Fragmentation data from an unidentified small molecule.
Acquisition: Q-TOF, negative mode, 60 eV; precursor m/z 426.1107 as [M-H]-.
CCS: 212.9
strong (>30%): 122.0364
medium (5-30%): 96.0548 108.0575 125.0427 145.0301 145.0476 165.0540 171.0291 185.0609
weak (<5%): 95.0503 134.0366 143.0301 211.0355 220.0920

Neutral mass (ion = [M-H]-): 426.1107 + 1.0073 = 427.1180 Da.
Of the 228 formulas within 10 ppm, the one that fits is C19H20F3N3O3S (+0.5 ppm, RDBE 10).
My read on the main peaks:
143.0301 C10H4F-, loss of C9H15F2N3O3S
122.0364 C5H4N3O-, loss of C14H15F3O2S
96.0548 C4H6N3-, loss of C15H13F3O3S
Our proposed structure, Cc1cc(NC(=O)C2CC2c2ccc(C(F)(F)F)cc2)n(C2CCS(=O)(=O)C2)n1, matches the formula C19H20F3N3O3S.
